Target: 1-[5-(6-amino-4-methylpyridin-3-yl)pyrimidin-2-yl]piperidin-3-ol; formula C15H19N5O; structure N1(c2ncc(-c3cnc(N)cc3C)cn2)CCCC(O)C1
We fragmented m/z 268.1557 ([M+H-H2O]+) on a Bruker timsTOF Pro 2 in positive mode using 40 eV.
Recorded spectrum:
240.125 (1.00) "C13H14N5+"
214.109 (0.36) "C11H12N5+"
185.083 (0.10) "C10H9N4+"
202.106 (0.09)
199.098 (0.08) "C11H11N4+"
